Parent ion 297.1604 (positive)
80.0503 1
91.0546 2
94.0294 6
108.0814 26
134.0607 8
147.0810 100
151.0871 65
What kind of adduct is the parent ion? [M+H]+. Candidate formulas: C13H23F3N2S (-0.9 ppm), C18H20N2O2 (+2.2 ppm), C8H21FN8OS (-4.0 ppm), C12H25ClN2O4 (+9.6 ppm); 23 CHNOPSFCl formulas within 10 ppm. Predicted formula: C18H20N2O2. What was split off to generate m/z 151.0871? C10H10O. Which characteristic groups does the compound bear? amide; methoxy; benzene ring. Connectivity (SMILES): C1(n2cccc2C(=O)NC2CCc3c(OC)cccc32)CC1. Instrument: Bruker timsTOF Pro 2. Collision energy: 20 eV. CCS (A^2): 171.9.
